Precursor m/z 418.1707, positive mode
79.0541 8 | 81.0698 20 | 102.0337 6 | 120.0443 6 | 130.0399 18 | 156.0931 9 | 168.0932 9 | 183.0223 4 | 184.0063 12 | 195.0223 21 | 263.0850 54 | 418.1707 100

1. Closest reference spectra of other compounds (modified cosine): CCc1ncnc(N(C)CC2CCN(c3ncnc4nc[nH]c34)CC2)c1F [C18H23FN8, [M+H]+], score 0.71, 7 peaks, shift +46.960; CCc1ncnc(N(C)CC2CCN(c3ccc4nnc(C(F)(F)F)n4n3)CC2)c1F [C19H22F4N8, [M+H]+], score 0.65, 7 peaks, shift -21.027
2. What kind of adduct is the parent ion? [M+H]+
3. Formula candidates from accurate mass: C20H24FN5O2S (-0.1 ppm), C14H23F4N5O5 (-0.3 ppm), C14H24ClN9O4 (-1.3 ppm), C28H20FN3 (-1.7 ppm), C12H28N5O9P (+2.3 ppm); 61 CHNOPSFCl formulas within 5 ppm
4. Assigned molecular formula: C20H24FN5O2S
5. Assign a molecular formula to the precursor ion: C20H25FN5O2S+
6. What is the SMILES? C(C1CCN(C2=NS(=O)(=O)c3ccccc32)CC1)N(C)c1ncnc(CC)c1F
7. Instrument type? Orbitrap ID-X, MSn scans merged into one pseudo-MS2
8. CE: merged NCE 20/40/45/60
